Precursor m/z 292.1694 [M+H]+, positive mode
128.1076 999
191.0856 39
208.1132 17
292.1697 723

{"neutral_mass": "291.1617", "formula": "C12H25N3O3S", "smiles": "CCCCC(=O)NCCN1CCN(S(C)(=O)=O)CC1", "name": "N-[2-(4-methanesulfonylpiperazin-1-yl)ethyl]pentanamide", "instrument": "Bruker timsTOF Pro 2", "collision_energy": "20 eV", "ccs": "170.7"}
